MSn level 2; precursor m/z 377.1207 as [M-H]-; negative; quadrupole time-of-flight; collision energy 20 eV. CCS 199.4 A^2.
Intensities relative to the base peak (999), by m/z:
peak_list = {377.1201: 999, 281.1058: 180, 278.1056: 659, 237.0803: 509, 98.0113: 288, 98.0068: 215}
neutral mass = 378.1281
precursor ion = C18H22ClN4OS-
fragments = 278.1056 C14H17ClN3O-; 237.0803 C12H14ClN2O-; 98.0068 C4H4NS-
formula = C18H23ClN4OS
rdbe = 9
groups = aniline nitrogen; urea; benzene ring; pyrrolidine; thiazole; aryl chloride
smiles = Cc1csc(C(C)(C)NC(=O)NC2CCN(c3ccc(Cl)cc3)C2)n1
